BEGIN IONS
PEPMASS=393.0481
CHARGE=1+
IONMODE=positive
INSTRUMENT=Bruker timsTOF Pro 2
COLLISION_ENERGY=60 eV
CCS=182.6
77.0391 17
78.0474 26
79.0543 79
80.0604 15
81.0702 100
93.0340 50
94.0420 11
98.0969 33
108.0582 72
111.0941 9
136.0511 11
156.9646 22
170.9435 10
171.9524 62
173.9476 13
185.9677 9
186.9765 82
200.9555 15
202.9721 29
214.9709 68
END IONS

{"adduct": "[M+H]+", "formula": "C14H21BrN2O4S", "fragments": "214.9709 C8H8BrO2+, 186.9765 C7H8BrO+, 171.9524 C6H5BrO+, 108.0582 C7H8O+, 98.0969 C6H12N+, 81.0702 C6H9+, 79.0543 C6H7+, 78.0474 C6H6+", "smiles": "COc1cc(Br)c(S(=O)(=O)NC2CCCC2CN)cc1OC"}
